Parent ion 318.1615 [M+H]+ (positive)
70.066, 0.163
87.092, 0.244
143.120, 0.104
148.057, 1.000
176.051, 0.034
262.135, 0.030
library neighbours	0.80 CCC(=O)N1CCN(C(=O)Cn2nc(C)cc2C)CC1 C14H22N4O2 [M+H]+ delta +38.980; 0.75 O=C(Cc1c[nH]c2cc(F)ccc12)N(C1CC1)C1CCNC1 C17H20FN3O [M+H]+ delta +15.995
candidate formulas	C18H24NO2P (-0.8 ppm), C17H20FN3O2 (+0.8 ppm), C9H25ClFN7S (-7.1 ppm), C12H26F2NO4P (-8.0 ppm), C14H24FN3O2S (-9.8 ppm); 30 CHNOPSFCl formulas within 10 ppm
formula	C17H20FN3O2
fragments	262.135 C14H17FN3O+, 176.051 C10H7FNO+, 148.057 C9H7FN+, 143.120 C7H15N2O+, 87.092 C4H11N2+, 70.066 C4H8N+
groups	amide; benzene ring; indole; pyrrolidine; aryl fluoride
smiles	CCC(=O)N1CCC(NC(=O)Cc2c[nH]c3ccc(F)cc23)C1
name	2-(5-fluoro-1H-indol-3-yl)-N-(1-propanoylpyrrolidin-3-yl)acetamide
instrument	Bruker timsTOF Pro 2
collision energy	40 eV
ccs	169.6
